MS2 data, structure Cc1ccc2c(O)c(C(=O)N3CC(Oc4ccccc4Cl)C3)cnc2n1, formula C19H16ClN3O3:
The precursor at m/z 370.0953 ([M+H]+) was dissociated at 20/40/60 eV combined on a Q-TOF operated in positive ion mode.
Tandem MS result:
[104.0504 11]
[131.0603 13] (C8H7N2+)
[159.0557 21] (C9H7N2O+)
[184.0525 2] (C9H11ClNO+)
[187.0507 100] (C10H7N2O2+)
[370.0958 15] (C19H17ClN3O3+)
